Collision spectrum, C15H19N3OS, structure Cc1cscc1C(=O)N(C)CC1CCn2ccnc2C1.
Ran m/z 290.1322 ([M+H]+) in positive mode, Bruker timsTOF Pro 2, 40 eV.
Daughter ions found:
272.123 : 2 | 135.092 : 10 | 125.006 : 100 | 121.077 : 3 | 97.011 : 6
Collision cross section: 166.4
